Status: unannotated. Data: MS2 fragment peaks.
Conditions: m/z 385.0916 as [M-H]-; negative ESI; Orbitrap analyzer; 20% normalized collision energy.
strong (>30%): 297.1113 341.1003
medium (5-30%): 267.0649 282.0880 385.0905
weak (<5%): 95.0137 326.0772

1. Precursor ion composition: C20H17O8-
2. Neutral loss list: CO2 (carbon dioxide) to 341.1003
3. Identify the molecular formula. C20H18O8
4. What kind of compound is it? Biphenyls and derivatives
5. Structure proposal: COc1cc(C2=CC(=O)OC2CC(=O)O)c(OC)c(O)c1-c1ccc(O)cc1
